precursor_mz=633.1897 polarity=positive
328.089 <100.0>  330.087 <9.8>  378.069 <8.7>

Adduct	[2M+Na]+
Neutral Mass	305.0998
Formula	C15H16FN3OS
Instrument	Bruker timsTOF Pro 2
Collision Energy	stepped 20/40/60 eV
Ccs	247.6
